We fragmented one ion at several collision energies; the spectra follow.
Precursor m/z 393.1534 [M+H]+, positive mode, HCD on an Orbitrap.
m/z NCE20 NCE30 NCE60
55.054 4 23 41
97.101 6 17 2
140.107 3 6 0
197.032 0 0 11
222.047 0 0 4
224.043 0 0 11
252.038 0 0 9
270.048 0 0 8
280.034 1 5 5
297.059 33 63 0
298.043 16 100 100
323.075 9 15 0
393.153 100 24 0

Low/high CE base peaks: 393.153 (C19H20F3N4O2+) / 298.043 (C15H6F2N3O2+).
Q: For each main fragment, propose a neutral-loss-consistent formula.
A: 323.075 C14H10F3N4O2+, 298.043 C15H6F2N3O2+, 297.059 C12H8F3N4O2+, 224.043 C10H5F3N3+, 97.101 C7H13+, 55.054 C4H7+
Q: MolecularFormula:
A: C19H19F3N4O2
Q: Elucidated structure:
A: CC1CCCC(C)N1C(=O)c1cc2nc(-c3ccco3)cc(C(F)(F)F)n2n1
